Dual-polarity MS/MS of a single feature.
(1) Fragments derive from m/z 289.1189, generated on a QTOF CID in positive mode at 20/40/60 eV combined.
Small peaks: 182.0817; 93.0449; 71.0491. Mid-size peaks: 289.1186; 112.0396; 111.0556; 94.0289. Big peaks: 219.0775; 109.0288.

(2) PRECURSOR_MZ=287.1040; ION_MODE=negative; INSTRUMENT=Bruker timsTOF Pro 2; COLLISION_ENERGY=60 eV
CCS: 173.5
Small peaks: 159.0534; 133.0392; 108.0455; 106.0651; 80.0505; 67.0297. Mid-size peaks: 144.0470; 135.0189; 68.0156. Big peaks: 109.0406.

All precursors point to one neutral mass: 288.1116 from 289.1189 as [M+H]+; 288.1113 from 287.1040 as [M-H]-.
FORMULA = C15H16N2O4
FRAGMENTS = from the [M-H]- precursor, 144.0470 C9H6NO-, 109.0406 C5H5N2O-, 108.0455 C6H6NO-, 80.0505 C5H6N-
SMILES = O(c1cc(NC(=O)c2ccoc2C)ccn1)C1CCOC1
NAME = 2-methyl-N-[2-(oxolan-3-yloxy)pyridin-4-yl]furan-3-carboxamide
